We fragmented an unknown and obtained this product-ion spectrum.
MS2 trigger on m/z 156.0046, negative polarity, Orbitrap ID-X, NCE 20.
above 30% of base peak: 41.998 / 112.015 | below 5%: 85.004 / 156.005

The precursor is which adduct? [M-H]-. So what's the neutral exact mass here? 157.0124. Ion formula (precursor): C4H2N3O4-. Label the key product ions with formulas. 112.015 C3H2N3O2-; 41.998 CNO-. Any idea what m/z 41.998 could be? CNO-. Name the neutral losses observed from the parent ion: CO2 (carbon dioxide) to 112.015. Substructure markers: 41.998 = cyanate. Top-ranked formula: C4H3N3O4. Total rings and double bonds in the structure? 5. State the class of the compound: Triazines / Triazinones. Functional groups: carboxylic acid. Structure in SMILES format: O=C(O)c1nc(=O)[nH]c(=O)[nH]1. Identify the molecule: Oxonic Acid.
